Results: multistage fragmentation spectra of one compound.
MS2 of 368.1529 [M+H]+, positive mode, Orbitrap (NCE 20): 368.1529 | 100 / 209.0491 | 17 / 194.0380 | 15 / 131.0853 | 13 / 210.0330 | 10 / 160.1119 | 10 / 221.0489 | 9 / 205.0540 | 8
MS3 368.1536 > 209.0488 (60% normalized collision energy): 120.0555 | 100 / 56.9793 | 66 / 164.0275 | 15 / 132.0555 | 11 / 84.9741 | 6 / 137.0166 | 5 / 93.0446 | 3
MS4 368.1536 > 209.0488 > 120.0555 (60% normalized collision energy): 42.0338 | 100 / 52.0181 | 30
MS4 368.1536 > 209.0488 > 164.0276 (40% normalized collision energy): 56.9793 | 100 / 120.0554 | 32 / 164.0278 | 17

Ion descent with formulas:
C19H22N5OS+ -(C11H13N)-> C8H9N4OS+ -(CH3NO)-> C7H6N3S+
{"formula": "C19H21N5OS", "smiles": "Cn1cc(-c2nc(C(=O)N3CC(CN)C(c4ccccc4)C3)cs2)cn1"}
